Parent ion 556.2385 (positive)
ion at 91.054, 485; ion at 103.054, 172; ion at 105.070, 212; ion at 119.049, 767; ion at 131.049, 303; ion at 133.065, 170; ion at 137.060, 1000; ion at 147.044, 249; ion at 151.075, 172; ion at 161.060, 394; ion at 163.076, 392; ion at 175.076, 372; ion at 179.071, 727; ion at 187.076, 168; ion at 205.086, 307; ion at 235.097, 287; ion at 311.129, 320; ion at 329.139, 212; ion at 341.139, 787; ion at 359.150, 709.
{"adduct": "[M+NH4]+", "neutral_mass": "538.2050", "formula": "C26H34O12", "fragments": "359.150 C20H23O6+; 341.139 C20H21O5+; 179.071 C10H11O3+; 137.060 C8H9O2+; 119.049 C8H7O+", "smiles": "c1(O)cc(C(OC2OC(CO)C(O)C(O)C2O)C(CO)Oc2ccc(C=CCO)cc2OC)ccc1OC", "instrument": "Orbitrap ID-X", "collision_energy": "stepped or merged NCE 15/20/60"}
